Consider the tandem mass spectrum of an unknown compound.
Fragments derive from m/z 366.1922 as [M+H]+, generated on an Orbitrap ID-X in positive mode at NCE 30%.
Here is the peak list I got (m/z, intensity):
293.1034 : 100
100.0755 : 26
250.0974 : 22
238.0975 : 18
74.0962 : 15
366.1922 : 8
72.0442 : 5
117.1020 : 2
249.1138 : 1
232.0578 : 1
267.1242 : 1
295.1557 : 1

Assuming [M+H]+, subtracting the adduct gives 366.1922 - 1.0073 = 365.1849 Da for the neutral.
Q: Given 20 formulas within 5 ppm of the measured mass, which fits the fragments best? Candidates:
C12H24F5N5O2 -0.3 ppm, 99%
C20H23N5O2 -0.7 ppm, 99%
C11H25FN9O2P -1.0 ppm, 99%
C12H27N7O4S +1.1 ppm, 99%
Fragment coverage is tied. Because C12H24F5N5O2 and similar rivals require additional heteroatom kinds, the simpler C20H23N5O2 is chosen (-0.7 ppm; RDBE 12).
Interpretation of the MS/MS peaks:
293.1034 C16H13N4O2+, loss of diethylamine (C4H11N)
250.0974 C15H12N3O+, loss of C5H12N2O
238.0975 C14H12N3O+, loss of C6H12N2O
100.0755 C5H10NO+, loss of C15H14N4O
74.0962 C4H12N+, loss of C16H12N4O2
72.0442 C3H6NO+, loss of C17H18N4O
Conclusion: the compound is CCN(CC)C(=O)N1CCc2nc3cc(-c4ccccc4)[nH]n3c(=O)c2C1, formula C20H23N5O2.
